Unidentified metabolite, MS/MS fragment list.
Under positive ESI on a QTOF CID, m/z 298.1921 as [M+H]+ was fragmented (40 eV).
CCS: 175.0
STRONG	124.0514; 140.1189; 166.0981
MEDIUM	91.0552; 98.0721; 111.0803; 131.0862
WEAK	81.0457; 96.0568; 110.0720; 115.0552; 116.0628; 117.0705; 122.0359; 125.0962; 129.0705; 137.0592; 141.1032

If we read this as [M+H]+, the neutral should be 298.1921 - 1.0073 = 297.1848 Da.
We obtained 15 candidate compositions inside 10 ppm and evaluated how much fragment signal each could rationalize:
C15H24FN3O2 -1.5 ppm, 91%
C18H23N3O +2.4 ppm, 92%
C8H21F2N9O +3.7 ppm, 49%
C11H20FN9 +7.6 ppm, 48%
C15H27N3OS -9.0 ppm, 91%
Rather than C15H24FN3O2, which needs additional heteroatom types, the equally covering C18H23N3O is selected (+2.4 ppm, RDBE 9).
Main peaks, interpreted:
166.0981 C8H12N3O+, loss of C10H12
140.1189 C7H14N3+, loss of C11H10O
137.0592 C6H7N3O+, loss of C12H17
131.0862 C10H11+, loss of C8H13N3O
124.0514 C5H6N3O+, loss of C13H18
98.0721 C4H8N3+, loss of C14H16O
96.0568 C4H6N3+, loss of C14H18O
91.0552 C7H7+, loss of C11H17N3O; benzyl/tropylium
Substructure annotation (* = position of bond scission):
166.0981 *C(=O)Nc1cc(CCC)nn1C
140.1189 *Nc1cc(CCC)nn1C
131.0862 *CC1CC1c1ccccc1
124.0514 *C(=O)Nc1cc(*)nn1C
This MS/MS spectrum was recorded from CCCc1cc(NC(=O)CC2CC2c2ccccc2)n(C)n1, which has the formula C18H23N3O.
